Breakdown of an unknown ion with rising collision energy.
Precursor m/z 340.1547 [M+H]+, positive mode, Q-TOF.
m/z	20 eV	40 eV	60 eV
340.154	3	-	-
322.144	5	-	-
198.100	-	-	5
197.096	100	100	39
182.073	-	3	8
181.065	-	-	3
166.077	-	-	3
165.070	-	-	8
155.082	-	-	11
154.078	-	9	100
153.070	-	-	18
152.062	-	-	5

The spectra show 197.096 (C14H13O+) as the strongest signal at low energy, with 154.078 (C12H10+) taking its place at high energy.
{"fragments": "197.096 C14H13O+, 154.078 C12H10+, 153.070 C12H9+", "formula": "C20H21NO4", "smiles": "c1(OC)cccc(-c2ccc(CNC(=O)C3CC(C(=O)O)C3)cc2)c1"}
